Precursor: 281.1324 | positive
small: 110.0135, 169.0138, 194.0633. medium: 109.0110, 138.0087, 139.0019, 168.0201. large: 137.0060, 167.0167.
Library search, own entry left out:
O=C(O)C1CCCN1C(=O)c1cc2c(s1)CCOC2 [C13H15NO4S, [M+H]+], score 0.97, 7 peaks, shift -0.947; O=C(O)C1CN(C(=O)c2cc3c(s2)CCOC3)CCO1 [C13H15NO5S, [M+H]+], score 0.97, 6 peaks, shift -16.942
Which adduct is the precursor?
[M+H]+
Neutral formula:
C14H20N2O2S
What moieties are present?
amide; secondary amine; piperazine; thiophene
What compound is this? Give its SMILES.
CC1CN(C(=O)c2cc3c(s2)CCOC3)CC(C)N1
Instrument:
Bruker timsTOF Pro 2
CE:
40 eV
CCS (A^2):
169.7
